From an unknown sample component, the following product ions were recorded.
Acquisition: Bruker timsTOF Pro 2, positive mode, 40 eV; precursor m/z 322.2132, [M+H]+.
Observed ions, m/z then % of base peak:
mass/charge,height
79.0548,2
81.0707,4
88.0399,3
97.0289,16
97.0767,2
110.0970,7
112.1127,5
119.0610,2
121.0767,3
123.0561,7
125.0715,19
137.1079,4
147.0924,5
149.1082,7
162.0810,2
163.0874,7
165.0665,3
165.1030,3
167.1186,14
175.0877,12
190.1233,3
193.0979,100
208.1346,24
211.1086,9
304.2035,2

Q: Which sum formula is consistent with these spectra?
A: C17H27N3O3
Q: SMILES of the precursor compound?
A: CCn1ccnc1C1OCCC1C(=O)N(C)CC1(O)CCCC1
